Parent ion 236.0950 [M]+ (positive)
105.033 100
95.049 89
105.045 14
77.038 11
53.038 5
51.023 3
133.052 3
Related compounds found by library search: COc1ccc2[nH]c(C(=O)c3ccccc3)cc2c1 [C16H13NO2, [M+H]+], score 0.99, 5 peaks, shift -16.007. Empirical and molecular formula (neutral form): C15H12N2O. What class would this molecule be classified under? Organoheterocyclic compounds > Indoles and derivatives > Indoles. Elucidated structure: O=C(Nc1ccc2[nH]ccc2c1)c1ccccc1. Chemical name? N-(1H-indol-5-yl)benzamide. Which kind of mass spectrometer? Orbitrap ID-X. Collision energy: NCE 60.
